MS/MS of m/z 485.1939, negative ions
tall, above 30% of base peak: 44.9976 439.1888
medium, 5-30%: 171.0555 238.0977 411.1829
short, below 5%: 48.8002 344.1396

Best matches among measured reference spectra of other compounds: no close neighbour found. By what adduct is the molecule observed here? [M+HCOO]-. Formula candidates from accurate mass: C21H29FN2O7 (-0.4 ppm), C17H28N8O4S (+0.6 ppm), C25H24N6O2 (-0.9 ppm), C24H34ClFO2S (+1.1 ppm), C14H32ClF3N6O2S (+2.0 ppm); 84 CHNOPSFCl formulas within 5 ppm. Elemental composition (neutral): C25H24N6O2. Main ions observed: 439.1888 C25H23N6O2-. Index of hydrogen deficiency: 17. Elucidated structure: c1ccccc1Cn1nnc(C(=O)NCCc2c[nH]c3ccc(OC)cc23)c1-n1cccc1. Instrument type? Orbitrap ID-X. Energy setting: 15% (normalized).
